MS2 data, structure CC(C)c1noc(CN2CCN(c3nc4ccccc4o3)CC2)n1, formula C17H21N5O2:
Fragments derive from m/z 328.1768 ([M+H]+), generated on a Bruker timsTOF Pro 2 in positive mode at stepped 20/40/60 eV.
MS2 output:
216.1141 100
328.1775 25
161.0719 25
82.0664 13
135.0565 11
80.0511 6
173.0720 5
187.0877 4
134.0609 4
